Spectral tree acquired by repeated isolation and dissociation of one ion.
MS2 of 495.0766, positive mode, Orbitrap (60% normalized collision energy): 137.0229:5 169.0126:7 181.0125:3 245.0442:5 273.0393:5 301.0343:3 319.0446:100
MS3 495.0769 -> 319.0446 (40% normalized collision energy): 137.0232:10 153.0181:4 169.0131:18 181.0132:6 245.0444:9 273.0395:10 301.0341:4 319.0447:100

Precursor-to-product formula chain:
C21H19O14+ -(C6H8O6)-> C15H11O8+
1. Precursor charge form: [M+H]+
2. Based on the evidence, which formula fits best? C21H18O14
3. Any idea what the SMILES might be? O=C(O)C1OC(Oc2c(O)cc(O)c3c(=O)c(O)c(-c4ccc(O)c(O)c4)oc23)C(O)C(O)C1O
4. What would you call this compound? Hibifolin
